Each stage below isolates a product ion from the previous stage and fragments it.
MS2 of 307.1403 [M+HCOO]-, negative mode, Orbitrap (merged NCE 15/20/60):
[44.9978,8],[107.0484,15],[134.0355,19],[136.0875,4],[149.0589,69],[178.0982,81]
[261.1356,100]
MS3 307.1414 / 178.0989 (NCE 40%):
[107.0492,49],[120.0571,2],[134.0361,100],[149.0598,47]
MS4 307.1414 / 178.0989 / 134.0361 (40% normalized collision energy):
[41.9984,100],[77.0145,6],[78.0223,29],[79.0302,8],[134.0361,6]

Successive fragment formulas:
C14H19N4O4-, minus C5H7NO3 gives C9H12N3O-, minus C3H8 gives C6H4N3O-
Formula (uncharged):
C13H18N4O2
Enter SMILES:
CC(=O)N(CC)c1ccc(NC(=O)NC2CC2)cn1
